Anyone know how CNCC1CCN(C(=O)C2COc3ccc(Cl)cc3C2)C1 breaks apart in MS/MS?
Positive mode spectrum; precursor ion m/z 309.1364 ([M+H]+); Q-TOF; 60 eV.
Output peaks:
167.0267[9]
139.0317[41]
132.0575[36]
131.0504[26]
115.1245[2]
111.0007[3]
103.0552[100]
102.0472[4]
84.0824[17]
77.0397[24]
CCS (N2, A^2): 166.6
